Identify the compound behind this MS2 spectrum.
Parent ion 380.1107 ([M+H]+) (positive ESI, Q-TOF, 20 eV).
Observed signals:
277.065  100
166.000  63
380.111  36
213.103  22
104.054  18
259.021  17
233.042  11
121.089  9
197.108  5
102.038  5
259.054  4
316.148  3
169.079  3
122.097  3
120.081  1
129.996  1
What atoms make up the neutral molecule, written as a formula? C17H21N3O3S2
Top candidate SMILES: CCc1cccc(NC(=O)c2cc(S(=O)(=O)N3CCSCC3)c[nH]2)c1
